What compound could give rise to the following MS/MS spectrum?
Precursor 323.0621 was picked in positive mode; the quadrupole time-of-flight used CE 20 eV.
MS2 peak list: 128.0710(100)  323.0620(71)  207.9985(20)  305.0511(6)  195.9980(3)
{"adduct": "[M+H]+", "formula": "C15H15ClN2O2S", "name": "1-{[4-(3-chlorophenyl)-1,3-thiazol-2-yl]methyl}pyrrolidine-3-carboxylic acid", "smiles": "O=C(O)C1CCN(Cc2nc(-c3cccc(Cl)c3)cs2)C1"}
